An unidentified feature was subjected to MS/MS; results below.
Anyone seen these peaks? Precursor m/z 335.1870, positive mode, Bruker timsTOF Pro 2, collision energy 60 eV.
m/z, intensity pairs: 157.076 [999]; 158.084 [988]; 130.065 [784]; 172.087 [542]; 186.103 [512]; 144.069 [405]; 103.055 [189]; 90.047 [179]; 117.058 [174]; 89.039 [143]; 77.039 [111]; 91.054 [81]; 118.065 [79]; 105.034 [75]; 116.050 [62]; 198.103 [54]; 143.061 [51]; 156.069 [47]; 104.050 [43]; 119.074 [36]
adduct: [M+H]+
formula: C20H22N4O
smiles: CNC(=O)c1ccc(CN(C)Cc2ccc(-n3ccnc3)cc2)cc1
